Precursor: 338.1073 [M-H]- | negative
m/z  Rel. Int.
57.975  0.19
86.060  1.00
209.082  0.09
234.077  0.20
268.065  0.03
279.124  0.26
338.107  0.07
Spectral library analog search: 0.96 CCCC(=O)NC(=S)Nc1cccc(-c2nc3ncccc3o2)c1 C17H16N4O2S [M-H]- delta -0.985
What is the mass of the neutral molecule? 339.1154
Top-ranked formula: C17H17N5OS
Top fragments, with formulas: 209.082 C12H9N4-; 86.060 C4H8NO-; 57.975 CNS-
Structure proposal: CCCC(=O)NC(=S)Nc1ccc2nn(-c3ccccc3)nc2c1
Instrument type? Orbitrap ID-X
Which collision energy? NCE 20
